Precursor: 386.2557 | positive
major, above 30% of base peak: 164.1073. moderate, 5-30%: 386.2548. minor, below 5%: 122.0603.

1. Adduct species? [M+H]+
2. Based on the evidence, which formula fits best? C21H31N5O2
3. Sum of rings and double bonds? 9
4. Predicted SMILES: Cc1cc(C(=O)N2CCCN(Cc3noc(C4CC4)n3)CC2)c(C)n1C(C)C
5. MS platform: Bruker timsTOF Pro 2
6. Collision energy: 20 eV
7. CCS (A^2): 199.6
